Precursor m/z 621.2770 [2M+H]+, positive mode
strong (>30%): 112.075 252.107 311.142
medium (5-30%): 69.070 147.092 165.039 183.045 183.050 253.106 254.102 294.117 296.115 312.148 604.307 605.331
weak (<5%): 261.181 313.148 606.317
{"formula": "C15H22N2O3S", "fragments": "311.142 C15H23N2O3S+; 294.117 C15H20NO3S+; 252.107 C13H18NO2S+; 112.075 C6H10NO+; 69.070 C5H9+", "smiles": "CC(C)c1ccc(S(=O)(=O)NC2(CC(N)=O)CCC2)cc1", "instrument": "Bruker timsTOF Pro 2", "collision_energy": "stepped 20/40/60 eV", "ccs": "232.5"}
